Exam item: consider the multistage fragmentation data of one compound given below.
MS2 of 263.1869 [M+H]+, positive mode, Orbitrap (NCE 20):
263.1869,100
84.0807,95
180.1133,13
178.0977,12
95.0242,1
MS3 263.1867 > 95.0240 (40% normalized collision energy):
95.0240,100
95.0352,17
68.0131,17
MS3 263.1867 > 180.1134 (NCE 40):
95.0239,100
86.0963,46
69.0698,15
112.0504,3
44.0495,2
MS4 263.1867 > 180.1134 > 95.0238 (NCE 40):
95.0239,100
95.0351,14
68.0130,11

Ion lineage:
C14H23N4O+ -(C10H20N2)-> C4H3N2O+
C14H23N4O+ -(C5H9N)-> C9H14N3O+ -(C5H11N)-> C4H3N2O+
1. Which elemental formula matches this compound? C14H22N4O
2. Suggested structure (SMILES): CC1(CNC(=O)c2cnn(C3CCCNC3)c2)CC1
